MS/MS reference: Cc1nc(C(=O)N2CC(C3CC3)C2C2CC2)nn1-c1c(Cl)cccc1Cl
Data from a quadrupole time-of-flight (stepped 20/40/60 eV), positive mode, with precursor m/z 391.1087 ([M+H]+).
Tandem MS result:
    132.962 (0.095)
    172.968 (0.060)
    184.968 (0.374)
    253.989 (1.000) "C10H6Cl2N3O+"
    271.016 (0.170) "C10H9Cl2N4O+"
    272.002 (0.123)
    283.015 (0.371) "C11H9Cl2N4O+"
    391.110 (0.117) "C19H21Cl2N4O+"
CCS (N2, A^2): 191.1
